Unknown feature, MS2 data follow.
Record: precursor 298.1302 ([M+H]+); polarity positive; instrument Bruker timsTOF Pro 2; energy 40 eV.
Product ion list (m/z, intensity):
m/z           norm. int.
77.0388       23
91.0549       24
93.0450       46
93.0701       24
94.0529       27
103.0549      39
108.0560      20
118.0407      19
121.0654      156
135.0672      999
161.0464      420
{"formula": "C15H15N5O2", "smiles": "O=C(NCCc1cccc(O)c1)Nc1nc2ccccn2n1"}
